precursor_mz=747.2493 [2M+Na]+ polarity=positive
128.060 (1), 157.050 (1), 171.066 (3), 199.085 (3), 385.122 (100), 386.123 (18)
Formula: C18H22N2O4S
Smiles: c1cc(C)ccc1NC(=O)CN(C)S(=O)(=O)c1cc(C)ccc1OC
Instrument: Bruker timsTOF Pro 2
Collision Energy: 60 eV
Ccs: 276.4
